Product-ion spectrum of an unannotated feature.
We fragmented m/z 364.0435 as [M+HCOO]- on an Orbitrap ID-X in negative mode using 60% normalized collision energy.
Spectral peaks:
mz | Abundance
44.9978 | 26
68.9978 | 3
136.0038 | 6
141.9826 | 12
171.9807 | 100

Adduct [M+HCOO]- -> M = 364.0435 - 44.9982 = 319.0453 Da
Filtering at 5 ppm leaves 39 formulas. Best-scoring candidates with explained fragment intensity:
C12H7F2N7S +0.4 ppm, 100%
C13H13Cl2F2N3 -0.5 ppm, 100%
C12H14ClNO7 -1.8 ppm, 100%
Fragment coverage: C12H14ClNO7 equals C12H7F2N7S. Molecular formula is C12H14ClNO7 (-1.8 ppm, RDBE 6).
Product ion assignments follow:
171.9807 C6H3ClNO3-, loss of C7H12O6
141.9826 C6H3ClO2-, loss of C7H12NO7
136.0038 C6H2NO3-, loss of C7H13ClO6
44.9978 CHO2-, loss of C12H14ClNO7
The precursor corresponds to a C12H14ClNO7 species with structure CC1OC(Oc2ccc([N+](=O)[O-])cc2Cl)C(O)C(O)C1O.
